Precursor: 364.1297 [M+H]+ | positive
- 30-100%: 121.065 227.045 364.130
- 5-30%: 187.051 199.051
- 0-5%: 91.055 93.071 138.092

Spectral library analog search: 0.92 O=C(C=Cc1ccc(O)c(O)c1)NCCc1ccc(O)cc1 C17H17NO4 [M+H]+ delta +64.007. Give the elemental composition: C20H17N3O4. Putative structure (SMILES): COc1ccccc1CNC(=O)Cn1cnc2c(oc3ccccc32)c1=O. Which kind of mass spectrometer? Bruker timsTOF Pro 2. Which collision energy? 20 eV. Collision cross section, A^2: 190.7.
